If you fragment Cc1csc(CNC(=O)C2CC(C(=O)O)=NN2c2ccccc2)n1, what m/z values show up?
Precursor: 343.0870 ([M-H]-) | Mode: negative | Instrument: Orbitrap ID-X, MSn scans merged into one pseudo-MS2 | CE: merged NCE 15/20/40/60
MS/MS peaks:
41.998 13 CNO-
52.019 21 C3H2N-
92.050 6 C6H6N-
98.007 34 C4H4NS-
107.025 9 C5H3N2O-
179.028 27 C8H7N2OS-
206.039 100 C9H8N3OS-
258.070 13 C13H12N3OS-
